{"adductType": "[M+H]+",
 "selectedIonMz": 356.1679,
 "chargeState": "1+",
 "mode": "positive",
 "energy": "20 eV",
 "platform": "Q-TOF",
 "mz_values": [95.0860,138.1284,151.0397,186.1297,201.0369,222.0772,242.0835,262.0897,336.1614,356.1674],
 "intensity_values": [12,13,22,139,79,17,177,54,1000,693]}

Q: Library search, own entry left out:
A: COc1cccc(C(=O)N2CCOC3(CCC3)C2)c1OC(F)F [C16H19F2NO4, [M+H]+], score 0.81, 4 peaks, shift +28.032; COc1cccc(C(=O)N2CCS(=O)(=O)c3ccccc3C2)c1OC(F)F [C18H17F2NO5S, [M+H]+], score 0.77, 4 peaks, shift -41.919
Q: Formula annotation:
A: C18H23F2NO4
Q: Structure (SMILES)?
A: COc1cccc(C(=O)N2CCOC3(CCCCC3)C2)c1OC(F)F
